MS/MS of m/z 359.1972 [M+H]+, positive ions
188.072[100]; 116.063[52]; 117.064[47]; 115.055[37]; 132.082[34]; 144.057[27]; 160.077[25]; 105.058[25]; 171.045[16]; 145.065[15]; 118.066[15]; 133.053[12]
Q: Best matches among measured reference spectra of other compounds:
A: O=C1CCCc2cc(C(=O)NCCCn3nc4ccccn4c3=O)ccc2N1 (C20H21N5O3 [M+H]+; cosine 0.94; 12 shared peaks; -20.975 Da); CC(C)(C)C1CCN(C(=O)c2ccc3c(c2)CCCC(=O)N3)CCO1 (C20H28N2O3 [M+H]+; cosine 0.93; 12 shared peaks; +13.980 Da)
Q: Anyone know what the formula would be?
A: C20H26N2O4
Q: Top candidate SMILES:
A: C1(C)CN(C(=O)c2ccc3c(c2)CCCC(=O)N3)CC2(CCOCC2)O1
Q: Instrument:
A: Bruker timsTOF Pro 2
Q: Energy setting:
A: 60 eV
Q: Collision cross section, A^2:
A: 192.0
